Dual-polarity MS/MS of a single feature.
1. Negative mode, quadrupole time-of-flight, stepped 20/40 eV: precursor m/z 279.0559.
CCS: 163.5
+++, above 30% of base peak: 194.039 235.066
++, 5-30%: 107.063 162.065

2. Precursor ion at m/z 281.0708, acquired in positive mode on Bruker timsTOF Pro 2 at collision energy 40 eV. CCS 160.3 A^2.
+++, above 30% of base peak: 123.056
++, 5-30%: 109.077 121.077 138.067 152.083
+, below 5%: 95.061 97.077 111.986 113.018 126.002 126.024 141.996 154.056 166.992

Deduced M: 280.0632 from 279.0559 as [M-H]-; 280.0635 from 281.0708 as [M+H]+.
Formula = C11H12N4O3S
Fragments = from the [M+H]+ precursor, 166.992 C6H3N2O2S+; 152.083 C7H10N3O+; 138.067 C6H8N3O+; 123.056 C6H7N2O+; 95.061 C5H7N2+
Smiles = Cc1cc(C(=O)NCc2nc(C(=O)O)cs2)n(C)n1
